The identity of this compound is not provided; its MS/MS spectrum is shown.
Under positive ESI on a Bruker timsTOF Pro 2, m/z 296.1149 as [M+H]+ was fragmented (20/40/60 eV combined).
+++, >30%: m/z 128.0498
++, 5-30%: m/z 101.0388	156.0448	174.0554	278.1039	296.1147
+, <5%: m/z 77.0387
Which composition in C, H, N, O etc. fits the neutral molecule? C15H13N5O2. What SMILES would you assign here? NC(=O)Cn1ccc(NC(=O)c2nccc3ccccc23)n1.
